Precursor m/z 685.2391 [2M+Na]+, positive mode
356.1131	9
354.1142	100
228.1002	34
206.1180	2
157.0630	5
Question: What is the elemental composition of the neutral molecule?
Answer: C18H21NO3S
Question: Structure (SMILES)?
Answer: Cc1ccc(C)c(OCC(=O)NCCS(=O)c2ccccc2)c1
Question: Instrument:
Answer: Bruker timsTOF Pro 2
Question: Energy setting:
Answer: 40 eV
Question: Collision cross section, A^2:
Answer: 267.6
